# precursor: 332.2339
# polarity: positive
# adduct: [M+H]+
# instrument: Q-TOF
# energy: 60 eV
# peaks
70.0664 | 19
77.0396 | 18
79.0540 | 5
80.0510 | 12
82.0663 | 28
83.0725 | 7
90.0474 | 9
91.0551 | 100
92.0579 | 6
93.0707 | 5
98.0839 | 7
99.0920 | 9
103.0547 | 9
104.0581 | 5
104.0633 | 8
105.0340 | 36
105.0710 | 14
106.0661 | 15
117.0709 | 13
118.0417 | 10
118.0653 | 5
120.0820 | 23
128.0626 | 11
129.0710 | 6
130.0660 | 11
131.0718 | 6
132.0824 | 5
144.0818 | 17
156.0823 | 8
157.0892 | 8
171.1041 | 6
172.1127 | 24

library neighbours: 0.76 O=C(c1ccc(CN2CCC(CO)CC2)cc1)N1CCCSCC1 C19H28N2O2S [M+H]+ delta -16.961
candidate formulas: C19H29N3O2 (+2.0 ppm), C12H26FN9O (+6.6 ppm), C16H33N3O2S (-8.2 ppm); 13 CHNOPSFCl formulas within 10 ppm
formula: C19H29N3O2
fragments: 172.1127 C12H14N+, 144.0818 C10H10N+, 120.0820 C8H10N+, 105.0340 C7H5O+, 91.0551 C7H7+, 82.0663 C5H8N+, 77.0396 C6H5+, 70.0664 C4H8N+
diagnostic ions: 105.0340 = benzoyl, 91.0551 = benzyl/tropylium, 77.0396 = phenyl
rdbe: 7
groups: amide, primary amine, tertiary amine, benzene ring, piperidine, morpholine
smiles: O1C(C)CN(Cc2ccc(C(=O)N3CCCC(N)C3)cc2)CC1C
name: 1-{4-[(2,6-dimethylmorpholin-4-yl)methyl]benzoyl}piperidin-3-amine
